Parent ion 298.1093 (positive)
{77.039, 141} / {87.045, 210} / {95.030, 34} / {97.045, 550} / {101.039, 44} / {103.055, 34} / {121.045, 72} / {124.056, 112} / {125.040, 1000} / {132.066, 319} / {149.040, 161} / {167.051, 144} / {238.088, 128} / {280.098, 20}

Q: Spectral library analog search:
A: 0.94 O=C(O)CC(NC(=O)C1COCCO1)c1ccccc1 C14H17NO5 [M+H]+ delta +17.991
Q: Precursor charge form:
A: [M+H]+
Q: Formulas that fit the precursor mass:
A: C15H20FNS2 (-0.3 ppm), C18H11N5 (+1.9 ppm), C14H16FNO5 (+2.6 ppm); 32 CHNOPSFCl formulas within 10 ppm
Q: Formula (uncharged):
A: C14H16FNO5
Q: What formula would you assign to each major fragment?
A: 238.088 C12H13FNO3+, 167.051 C9H8FO2+, 149.040 C9H6FO+, 132.066 C5H10NO3+, 124.056 C7H7FN+, 121.045 C8H6F+, 97.045 C6H6F+, 87.045 C4H7O2+
Q: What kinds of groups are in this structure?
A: carboxylic acid; amide; benzene ring; aryl fluoride
Q: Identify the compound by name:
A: 3-[(1,4-dioxan-2-yl)formamido]-3-(4-fluorophenyl)propanoic acid
Q: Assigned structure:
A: O=C(O)CC(NC(=O)C1COCCO1)c1ccc(F)cc1
Q: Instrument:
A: Bruker timsTOF Pro 2
Q: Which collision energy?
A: 20/40/60 eV combined
Q: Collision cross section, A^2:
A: 166.3
